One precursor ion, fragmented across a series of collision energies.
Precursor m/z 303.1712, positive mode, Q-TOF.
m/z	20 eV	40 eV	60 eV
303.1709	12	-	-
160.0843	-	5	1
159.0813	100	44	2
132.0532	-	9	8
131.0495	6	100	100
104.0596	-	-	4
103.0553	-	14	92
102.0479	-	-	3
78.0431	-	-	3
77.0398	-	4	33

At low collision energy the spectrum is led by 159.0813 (C11H11O+); at high energy, 131.0495 (C9H7O+) takes over.
Fragmented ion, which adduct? [M+H]+. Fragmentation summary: 159.0813 C11H11O+; 131.0495 C9H7O+; 103.0553 C8H7+; 77.0398 C6H5+. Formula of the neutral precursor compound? C17H22N2O3. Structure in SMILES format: CNC(=O)C1CN(C(=O)c2ccc(C3CCC3)cc2)CCO1.
